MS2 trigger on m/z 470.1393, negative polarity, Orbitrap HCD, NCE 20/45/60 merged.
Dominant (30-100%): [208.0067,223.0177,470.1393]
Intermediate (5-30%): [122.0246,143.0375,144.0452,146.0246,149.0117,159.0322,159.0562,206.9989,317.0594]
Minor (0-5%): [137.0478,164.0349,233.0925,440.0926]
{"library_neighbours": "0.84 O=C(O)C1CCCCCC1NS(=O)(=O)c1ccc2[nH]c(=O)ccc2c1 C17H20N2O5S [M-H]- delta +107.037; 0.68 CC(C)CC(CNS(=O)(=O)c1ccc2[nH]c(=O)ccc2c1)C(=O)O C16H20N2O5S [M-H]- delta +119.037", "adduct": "[M-H]-", "formula": "C23H25N3O6S", "rdbe": "13", "smiles": "COc1ccc(NC(=O)C2CCN(S(=O)(=O)c3ccc4[nH]c(=O)ccc4c3)CC2)c(OC)c1"}
